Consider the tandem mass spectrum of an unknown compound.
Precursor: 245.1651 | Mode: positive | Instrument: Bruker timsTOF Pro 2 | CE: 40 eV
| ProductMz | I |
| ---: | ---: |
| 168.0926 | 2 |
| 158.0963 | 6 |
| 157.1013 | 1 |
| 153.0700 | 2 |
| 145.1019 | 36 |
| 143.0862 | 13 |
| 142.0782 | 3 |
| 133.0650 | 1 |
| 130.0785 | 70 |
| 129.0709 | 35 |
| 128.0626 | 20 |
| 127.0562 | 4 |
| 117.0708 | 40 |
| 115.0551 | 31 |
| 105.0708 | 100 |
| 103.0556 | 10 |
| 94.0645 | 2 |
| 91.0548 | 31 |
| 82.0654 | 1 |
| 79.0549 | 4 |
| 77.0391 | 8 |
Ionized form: [M+H]+. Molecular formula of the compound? C15H20N2O. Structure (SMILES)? Cc1ccccc1C1CC(NC2(C(N)=O)CC2)C1.
